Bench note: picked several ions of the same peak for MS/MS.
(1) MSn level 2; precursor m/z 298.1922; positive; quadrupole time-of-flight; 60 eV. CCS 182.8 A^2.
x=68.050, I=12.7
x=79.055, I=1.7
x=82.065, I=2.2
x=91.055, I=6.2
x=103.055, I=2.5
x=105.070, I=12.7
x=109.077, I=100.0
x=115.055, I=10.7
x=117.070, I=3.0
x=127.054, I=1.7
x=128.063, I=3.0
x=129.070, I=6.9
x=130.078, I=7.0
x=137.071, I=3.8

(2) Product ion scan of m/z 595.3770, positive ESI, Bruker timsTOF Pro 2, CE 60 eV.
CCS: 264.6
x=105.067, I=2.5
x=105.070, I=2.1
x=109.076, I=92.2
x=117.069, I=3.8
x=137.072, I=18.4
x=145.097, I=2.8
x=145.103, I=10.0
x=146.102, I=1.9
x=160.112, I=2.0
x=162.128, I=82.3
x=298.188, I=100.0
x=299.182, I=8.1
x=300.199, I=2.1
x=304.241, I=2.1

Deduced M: 297.1849 from 298.1922 as [M+H]+; 297.1849 from 595.3770 as [2M+H]+.
{"formula": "C18H23N3O", "fragments": "from the [M+H]+ precursor, 130.078 C10H10+; 115.055 C9H7+; 109.077 C6H9N2+; 105.070 C8H9+; 68.050 C4H6N+", "smiles": "Cc1ccccc1C1CCN(C(=O)Cc2c(C)n[nH]c2C)C1", "name": "2-(3,5-dimethyl-1H-pyrazol-4-yl)-1-[3-(2-methylphenyl)pyrrolidin-1-yl]ethan-1-one"}
